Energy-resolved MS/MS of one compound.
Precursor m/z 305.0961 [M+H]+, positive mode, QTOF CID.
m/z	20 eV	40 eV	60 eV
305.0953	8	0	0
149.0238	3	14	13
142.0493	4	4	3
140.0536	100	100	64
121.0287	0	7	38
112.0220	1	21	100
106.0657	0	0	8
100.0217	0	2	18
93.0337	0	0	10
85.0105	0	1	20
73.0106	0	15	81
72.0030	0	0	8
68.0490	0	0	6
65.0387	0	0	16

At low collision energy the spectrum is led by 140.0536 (C7H10NS+); at high energy, 112.0220 (C5H6NS+) takes over.
{"formula": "C15H16N2O3S", "smiles": "CCC(NC(=O)c1cccc(C(=O)O)c1)c1ncc(C)s1", "name": "3-{[1-(5-methyl-1,3-thiazol-2-yl)propyl]carbamoyl}benzoic acid"}
